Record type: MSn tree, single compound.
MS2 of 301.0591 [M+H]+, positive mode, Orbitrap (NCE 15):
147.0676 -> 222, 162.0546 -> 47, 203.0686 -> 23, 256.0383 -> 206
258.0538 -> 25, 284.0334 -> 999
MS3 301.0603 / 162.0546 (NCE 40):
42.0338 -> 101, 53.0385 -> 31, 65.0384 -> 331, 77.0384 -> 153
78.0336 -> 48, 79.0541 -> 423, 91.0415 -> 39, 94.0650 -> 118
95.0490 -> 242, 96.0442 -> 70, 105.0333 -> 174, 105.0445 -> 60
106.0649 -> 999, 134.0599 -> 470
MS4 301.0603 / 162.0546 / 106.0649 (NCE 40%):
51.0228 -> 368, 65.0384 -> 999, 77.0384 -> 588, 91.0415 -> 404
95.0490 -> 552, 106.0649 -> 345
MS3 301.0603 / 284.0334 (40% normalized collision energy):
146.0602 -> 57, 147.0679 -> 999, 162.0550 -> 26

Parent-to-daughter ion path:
C10H13N4O5S+, minus H3N gives C10H10N3O5S+
Formula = C10H12N4O5S
Smiles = C1c2cc(N=NC(N)=O)c(O)cc2N(C)C1S(=O)(=O)O
Name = Carbazochrome sulfonic acid
